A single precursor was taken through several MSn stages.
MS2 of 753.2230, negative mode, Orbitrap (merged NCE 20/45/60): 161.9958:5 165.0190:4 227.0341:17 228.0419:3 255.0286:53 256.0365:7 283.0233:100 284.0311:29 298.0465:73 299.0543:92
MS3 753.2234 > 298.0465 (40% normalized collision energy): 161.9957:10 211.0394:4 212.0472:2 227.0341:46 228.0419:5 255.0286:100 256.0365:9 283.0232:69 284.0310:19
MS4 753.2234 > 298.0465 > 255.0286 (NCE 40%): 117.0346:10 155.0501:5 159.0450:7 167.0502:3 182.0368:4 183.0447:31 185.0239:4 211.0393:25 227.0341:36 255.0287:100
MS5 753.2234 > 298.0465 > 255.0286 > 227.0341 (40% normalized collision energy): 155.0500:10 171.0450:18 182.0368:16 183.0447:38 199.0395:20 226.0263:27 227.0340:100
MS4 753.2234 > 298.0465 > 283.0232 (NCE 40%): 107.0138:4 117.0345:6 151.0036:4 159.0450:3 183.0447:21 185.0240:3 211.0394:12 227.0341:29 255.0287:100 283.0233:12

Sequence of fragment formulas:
C34H41O19- -(C18H31O13)-> C16H10O6- -(C2H3O)-> C14H7O5- -(CO)-> C13H7O4-
C34H41O19- -(C18H31O13)-> C16H10O6- -(CH3)-> C15H7O6-
1. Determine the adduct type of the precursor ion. [M-H]-
2. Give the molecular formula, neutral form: C34H42O19
3. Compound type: Flavonoid glycosides
4. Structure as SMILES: COc1cc(O)c2c(=O)c(OC3OC(COC4OC(C)C(O)C(OC5OC(C)C(O)C(O)C5O)C4O)C(O)C(O)C3O)c(-c3ccc(O)cc3)oc2c1
5. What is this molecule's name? Catharticin
6. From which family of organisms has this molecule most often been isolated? Rhamnaceae
